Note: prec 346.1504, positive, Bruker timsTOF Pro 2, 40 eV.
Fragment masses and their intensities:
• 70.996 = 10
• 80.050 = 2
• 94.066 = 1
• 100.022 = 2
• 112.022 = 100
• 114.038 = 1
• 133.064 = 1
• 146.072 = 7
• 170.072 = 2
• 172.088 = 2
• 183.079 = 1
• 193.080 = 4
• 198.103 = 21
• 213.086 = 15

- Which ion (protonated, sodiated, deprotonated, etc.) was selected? [M+H]+
- What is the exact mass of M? 345.1423
- Calculated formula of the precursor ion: C17H21FN5S+
- Main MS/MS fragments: 213.086 C10H14FN2S+, 198.103 C12H12N3+, 193.080 C10H13N2S+, 146.072 C8H8N3+, 112.022 C5H6NS+
- Composition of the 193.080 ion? C10H13N2S+
- For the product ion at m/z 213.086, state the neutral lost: C7H7N3
- Elemental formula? C17H20FN5S
- How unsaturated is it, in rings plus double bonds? 10
- Substructure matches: tertiary amine, aniline nitrogen, nitrile, pyridine, pyrrolidine, thiazole
- Identify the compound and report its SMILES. Cc1nc(CN2CC(F)CC2CN(C)c2ccc(C#N)cn2)cs1
